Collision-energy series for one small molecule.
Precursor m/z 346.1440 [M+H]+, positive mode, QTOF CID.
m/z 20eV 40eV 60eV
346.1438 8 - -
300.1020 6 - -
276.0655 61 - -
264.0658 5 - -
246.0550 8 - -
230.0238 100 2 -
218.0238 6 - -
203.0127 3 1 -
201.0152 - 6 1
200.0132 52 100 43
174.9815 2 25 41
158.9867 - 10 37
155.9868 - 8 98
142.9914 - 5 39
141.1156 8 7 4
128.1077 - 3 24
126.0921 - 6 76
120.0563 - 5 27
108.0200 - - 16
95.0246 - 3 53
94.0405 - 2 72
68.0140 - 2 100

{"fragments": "276.0655 C9H14N3O5S+, 230.0238 C7H8N3O4S+, 174.9815 C4H3N2O4S+, 158.9867 C4H3N2O3S+, 155.9868 C4H2N3O2S+, 142.9914 C4H3N2O2S+, 128.1077 C7H14NO+, 126.0921 C7H12NO+", "formula": "C14H23N3O5S", "smiles": "CCOC(=O)c1cn[nH]c1S(=O)(=O)N1CCOC(C(C)(C)C)C1"}
